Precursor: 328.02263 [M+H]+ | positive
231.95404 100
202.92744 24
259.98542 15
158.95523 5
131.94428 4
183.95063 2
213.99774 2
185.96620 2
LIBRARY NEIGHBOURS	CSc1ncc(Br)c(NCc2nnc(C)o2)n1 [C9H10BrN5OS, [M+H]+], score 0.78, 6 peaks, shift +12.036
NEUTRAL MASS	327.0153
FORMULA	C11H14BrN5S
SMILES	CSc1ncc(Br)c(NCCCn2ccnc2)n1
INSTRUMENT	Orbitrap ID-X
COLLISION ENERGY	60% (normalized)
